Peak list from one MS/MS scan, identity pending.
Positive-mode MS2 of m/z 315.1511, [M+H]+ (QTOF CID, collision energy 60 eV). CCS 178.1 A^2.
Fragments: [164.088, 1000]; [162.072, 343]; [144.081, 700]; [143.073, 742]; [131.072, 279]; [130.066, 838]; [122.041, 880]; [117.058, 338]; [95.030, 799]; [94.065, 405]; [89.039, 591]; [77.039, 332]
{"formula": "C18H19FN2O2", "smiles": "O=C1C(Nc2cccc(CO)c2)CCCN1c1cccc(F)c1"}
